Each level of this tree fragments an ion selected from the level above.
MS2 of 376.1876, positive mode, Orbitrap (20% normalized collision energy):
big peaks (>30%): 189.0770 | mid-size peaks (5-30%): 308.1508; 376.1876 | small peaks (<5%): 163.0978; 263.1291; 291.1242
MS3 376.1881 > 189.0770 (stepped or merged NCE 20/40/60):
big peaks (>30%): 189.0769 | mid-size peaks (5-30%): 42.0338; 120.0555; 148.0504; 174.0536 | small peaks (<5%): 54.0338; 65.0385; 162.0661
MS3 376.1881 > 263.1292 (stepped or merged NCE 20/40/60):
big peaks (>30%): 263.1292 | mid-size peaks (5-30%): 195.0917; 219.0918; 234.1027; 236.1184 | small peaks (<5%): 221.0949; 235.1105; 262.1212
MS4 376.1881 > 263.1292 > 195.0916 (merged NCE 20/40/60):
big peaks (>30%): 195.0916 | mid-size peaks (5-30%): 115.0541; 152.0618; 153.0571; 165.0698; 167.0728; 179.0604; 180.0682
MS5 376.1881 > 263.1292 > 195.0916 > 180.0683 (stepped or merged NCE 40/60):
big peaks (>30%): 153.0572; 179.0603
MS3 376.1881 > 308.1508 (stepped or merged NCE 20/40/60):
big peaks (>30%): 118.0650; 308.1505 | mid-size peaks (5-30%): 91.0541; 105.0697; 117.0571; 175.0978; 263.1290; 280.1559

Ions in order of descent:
C20H22N7O+ -(C11H13N3)-> C9H9N4O+
C20H22N7O+ -(C3H4N2)-> C17H18N5O+
Which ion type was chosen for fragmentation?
[M+H]+
Write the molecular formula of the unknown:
C20H21N7O
Predicted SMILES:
Cn1cc(C(=O)NCc2cccc(Cn3cccn3)c2)c(-c2cnn(C)c2)n1
Which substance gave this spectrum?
1,1'-dimethyl-N-({3-[(1H-pyrazol-1-yl)methyl]phenyl}methyl)-1H,1'H-[3,4'-bipyrazole]-4-carboxamide
